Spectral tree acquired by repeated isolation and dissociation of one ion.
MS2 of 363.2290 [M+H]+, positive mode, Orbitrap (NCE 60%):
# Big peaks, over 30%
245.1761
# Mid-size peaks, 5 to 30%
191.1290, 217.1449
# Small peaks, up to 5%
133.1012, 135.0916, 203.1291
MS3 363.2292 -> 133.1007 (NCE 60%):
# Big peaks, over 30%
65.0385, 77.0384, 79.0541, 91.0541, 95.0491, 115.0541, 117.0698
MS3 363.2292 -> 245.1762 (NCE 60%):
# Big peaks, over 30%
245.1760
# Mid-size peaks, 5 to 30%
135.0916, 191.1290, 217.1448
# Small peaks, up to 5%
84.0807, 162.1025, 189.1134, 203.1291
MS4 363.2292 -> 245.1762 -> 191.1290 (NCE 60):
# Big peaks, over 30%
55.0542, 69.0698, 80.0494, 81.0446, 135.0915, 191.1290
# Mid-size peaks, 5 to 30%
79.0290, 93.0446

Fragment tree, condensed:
C21H27N6+ -(C7H6N2)-> C14H21N4+ -(C4H6)-> C10H15N4+
{"formula": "C21H26N6", "smiles": "c1ccc2c(c1)ncn2CC1CCCN1c1cc(N2CCCCC2)ncn1"}
